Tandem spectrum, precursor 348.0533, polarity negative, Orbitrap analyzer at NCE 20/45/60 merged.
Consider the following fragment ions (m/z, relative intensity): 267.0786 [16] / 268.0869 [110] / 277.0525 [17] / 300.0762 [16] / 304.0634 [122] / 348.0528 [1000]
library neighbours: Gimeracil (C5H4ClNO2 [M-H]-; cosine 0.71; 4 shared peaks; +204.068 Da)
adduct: [M-H]-
neutral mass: 349.0618
formula: C19H12ClN3O2
precursor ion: C19H11ClN3O2-
class: Diazanaphthalenes / Naphthyridines
name: Silmitasertib
smiles: O=C(O)c1ccc2c(c1)nc(Nc1cccc(Cl)c1)c1ccncc12
